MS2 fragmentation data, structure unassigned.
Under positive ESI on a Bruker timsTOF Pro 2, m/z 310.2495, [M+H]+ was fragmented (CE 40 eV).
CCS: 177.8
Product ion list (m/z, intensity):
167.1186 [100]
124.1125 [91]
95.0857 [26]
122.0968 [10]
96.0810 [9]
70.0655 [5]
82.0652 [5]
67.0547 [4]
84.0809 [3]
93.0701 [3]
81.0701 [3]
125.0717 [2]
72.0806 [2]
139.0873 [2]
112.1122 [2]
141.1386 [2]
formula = C17H31N3O2
groups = methoxy, tertiary amine, urea, piperidine
smiles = COCCC1(CNC(=O)NC2CCN(C3CC3)CC2)CCC1
